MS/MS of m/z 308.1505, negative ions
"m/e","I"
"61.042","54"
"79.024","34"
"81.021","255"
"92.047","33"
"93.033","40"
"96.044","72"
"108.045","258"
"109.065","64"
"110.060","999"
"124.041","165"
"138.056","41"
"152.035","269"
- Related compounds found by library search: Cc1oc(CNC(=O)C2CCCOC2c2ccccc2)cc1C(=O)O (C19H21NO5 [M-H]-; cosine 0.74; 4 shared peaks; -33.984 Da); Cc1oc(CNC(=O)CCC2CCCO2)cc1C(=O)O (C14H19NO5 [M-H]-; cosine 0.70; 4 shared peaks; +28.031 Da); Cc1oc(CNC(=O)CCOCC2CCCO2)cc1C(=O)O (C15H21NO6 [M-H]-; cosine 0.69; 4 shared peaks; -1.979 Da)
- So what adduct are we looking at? [M-H]-
- Which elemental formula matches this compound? C16H23NO5
- What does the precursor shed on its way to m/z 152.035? C9H16O2
- Structural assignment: Cc1oc(CNC(=O)COC2CCCC(C)C2)cc1C(=O)O
- Instrument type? Bruker timsTOF Pro 2
- Energy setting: 60 eV
- Collision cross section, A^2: 186.1
